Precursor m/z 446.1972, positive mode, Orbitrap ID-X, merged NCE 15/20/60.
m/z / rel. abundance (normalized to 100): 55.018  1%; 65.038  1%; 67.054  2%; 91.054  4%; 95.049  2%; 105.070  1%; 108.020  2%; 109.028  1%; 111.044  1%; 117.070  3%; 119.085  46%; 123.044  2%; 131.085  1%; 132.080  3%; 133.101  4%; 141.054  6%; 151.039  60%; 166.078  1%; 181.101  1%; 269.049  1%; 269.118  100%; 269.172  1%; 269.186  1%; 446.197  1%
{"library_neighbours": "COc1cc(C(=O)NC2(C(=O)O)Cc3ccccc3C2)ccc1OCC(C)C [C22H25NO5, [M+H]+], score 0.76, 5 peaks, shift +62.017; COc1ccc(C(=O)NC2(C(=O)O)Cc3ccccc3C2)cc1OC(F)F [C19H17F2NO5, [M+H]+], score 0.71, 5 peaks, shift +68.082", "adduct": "[M+H]+", "candidate_formulas": "C19H35Cl2F2N3S (+0.5 ppm), C18H29FN5O5P (+2.0 ppm), C27H27NO5 (+2.2 ppm), C16H27N7O8 (-4.9 ppm); 73 CHNOPSFCl formulas within 5 ppm", "formula": "C27H27NO5", "diagnostic_ions": "91.054 = benzyl/tropylium", "rdbe": "15", "smiles": "COc1ccc(C(=O)NC2(C(=O)O)Cc3ccccc3C2)cc1OCCc1cccc(C)c1"}
